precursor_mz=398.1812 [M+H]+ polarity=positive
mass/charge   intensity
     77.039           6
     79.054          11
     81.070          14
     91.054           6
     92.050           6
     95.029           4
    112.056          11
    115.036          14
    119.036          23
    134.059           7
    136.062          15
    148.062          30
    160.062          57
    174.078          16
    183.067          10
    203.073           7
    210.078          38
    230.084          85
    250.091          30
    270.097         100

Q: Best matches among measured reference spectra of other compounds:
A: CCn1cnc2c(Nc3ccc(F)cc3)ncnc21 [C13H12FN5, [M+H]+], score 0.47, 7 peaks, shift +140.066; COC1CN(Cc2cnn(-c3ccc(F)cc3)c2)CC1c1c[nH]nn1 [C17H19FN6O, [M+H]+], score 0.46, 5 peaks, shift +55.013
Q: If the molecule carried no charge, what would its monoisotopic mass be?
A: 397.1726
Q: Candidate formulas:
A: C10H24ClF4N9O (+2.7 ppm), C11H25FN9O4P (-3.0 ppm), C18H22F3N5O2 (+3.4 ppm), C16H27N7OS2 (+5.2 ppm), C16H30F2N3O2PS (-6.3 ppm); 88 CHNOPSFCl formulas within 10 ppm
Q: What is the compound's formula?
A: C18H22F3N5O2
Q: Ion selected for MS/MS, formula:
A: C18H23F3N5O2+
Q: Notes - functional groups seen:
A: alcohol; piperidine; pyrrolidine; imidazole; pyrimidine; trifluoromethyl
Q: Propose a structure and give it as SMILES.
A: OCC1(Cn2cnc3c(N4CC5CC5(C(F)(F)F)C4)ncnc32)CCOCC1
Q: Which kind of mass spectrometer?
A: Bruker timsTOF Pro 2
Q: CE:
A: 60 eV
Q: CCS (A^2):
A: 193.1
